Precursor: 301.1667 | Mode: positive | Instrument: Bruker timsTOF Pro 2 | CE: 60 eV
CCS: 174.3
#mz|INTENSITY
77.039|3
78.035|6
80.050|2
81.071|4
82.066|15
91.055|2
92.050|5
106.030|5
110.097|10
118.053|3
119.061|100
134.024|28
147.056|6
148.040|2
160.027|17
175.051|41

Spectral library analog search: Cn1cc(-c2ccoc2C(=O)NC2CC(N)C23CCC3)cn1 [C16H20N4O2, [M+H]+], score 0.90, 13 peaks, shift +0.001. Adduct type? [M+H]+. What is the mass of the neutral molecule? 300.1586. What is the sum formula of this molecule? C16H20N4O2. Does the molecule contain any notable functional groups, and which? amide; secondary amine; pyrrolidine; furan; pyrazole. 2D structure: N1CCC(NC(=O)c2occc2-c2cnn(C)c2)C12CCC2. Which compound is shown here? N-{5-azaspiro[3.4]octan-8-yl}-3-(1-methyl-1H-pyrazol-4-yl)furan-2-carboxamide.
